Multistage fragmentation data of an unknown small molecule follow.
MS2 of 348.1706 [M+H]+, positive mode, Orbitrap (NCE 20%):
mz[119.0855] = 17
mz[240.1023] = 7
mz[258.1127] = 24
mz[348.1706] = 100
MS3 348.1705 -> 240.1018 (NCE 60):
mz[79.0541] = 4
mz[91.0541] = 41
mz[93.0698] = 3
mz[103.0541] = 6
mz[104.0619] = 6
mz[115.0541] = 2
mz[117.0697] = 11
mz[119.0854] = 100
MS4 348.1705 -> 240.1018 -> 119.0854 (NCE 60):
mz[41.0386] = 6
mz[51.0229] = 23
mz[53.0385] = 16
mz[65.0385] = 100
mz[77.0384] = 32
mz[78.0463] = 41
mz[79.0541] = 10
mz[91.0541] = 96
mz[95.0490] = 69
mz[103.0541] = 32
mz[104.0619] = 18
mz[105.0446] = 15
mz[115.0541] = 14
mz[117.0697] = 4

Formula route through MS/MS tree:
C21H22N3O2+ -(C6H8N2)-> C15H14NO2+ -(C6H3NO2)-> C9H11+
{"formula": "C21H21N3O2", "smiles": "Cc1ccc(C)c(Cn2cccc(C(=O)Nc3cccc(C)n3)c2=O)c1"}
